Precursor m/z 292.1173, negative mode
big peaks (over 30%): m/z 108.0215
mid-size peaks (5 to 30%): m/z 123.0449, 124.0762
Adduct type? [M-H]-
Neutral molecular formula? C15H19NO5
What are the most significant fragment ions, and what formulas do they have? 124.0762 C7H10NO-; 123.0449 C7H7O2-; 108.0215 C6H4O2-
Substructures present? carboxylic acid; amide; methoxy; benzene ring; pyrrolidine
Resolved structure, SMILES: COc1ccccc1OCCC(=O)N1CCC(C(=O)O)C1
Instrument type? Bruker timsTOF Pro 2
Collision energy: 40 eV
Collision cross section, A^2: 182.4
